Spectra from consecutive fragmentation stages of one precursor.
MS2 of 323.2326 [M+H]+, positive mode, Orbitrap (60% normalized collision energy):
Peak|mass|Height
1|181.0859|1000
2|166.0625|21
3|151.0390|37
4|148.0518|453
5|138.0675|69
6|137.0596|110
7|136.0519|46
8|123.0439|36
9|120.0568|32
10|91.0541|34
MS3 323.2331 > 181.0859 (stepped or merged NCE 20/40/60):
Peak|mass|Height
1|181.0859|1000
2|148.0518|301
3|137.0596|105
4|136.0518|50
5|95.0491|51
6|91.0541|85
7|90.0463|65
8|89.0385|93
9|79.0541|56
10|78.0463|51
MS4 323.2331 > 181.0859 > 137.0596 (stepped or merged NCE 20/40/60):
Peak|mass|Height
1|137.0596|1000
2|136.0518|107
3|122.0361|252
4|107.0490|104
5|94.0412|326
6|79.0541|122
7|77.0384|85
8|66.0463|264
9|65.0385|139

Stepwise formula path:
C18H31N2O3+ -(C8H18N2)-> C10H13O3+ -(C2H4O)-> C8H9O2+
1. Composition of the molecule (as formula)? C18H30N2O3
2. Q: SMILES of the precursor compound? CCC(C)N1CCN(Cc2cc(OC)c(OC)c(OC)c2)CC1
3. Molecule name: 1-(butan-2-yl)-4-(3,4,5-trimethoxybenzyl)piperazine
